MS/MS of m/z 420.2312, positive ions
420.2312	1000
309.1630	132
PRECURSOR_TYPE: [M+H]+. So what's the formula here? C22H33N3O3S. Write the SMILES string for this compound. CCCc1ccc(S(=O)(=O)N2CCCN(C3CCN(CC4CC4)C3=O)CC2)cc1. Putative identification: 1-(CYCLOPROPYLMETHYL)-3-[4-(4-PROPYLBENZENESULFONYL)-1,4-DIAZEPAN-1-YL]PYRROLIDIN-2-ONE. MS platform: Orbitrap ID-X. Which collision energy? 20% (normalized).
